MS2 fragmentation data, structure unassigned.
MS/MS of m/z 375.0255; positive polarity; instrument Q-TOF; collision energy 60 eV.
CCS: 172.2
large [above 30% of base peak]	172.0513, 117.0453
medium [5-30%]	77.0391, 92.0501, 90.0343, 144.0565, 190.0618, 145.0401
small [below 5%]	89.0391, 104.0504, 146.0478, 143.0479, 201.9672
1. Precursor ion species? [M+H]+
2. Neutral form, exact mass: 374.0179
3. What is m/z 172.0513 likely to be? C9H6N3O+
4. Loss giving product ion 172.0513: C7H7BrFN
5. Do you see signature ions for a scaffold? 77.0391 = phenyl
6. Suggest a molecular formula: C16H12BrFN4O
7. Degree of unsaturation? 12
8. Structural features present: amide, benzene ring, aryl fluoride, aryl bromide
9. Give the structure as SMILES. CN(C(=O)c1ncn(-c2ccccc2)n1)c1ccc(Br)cc1F
10. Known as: N-(4-bromo-2-fluorophenyl)-N-methyl-1-phenyl-1H-1,2,4-triazole-3-carboxamide
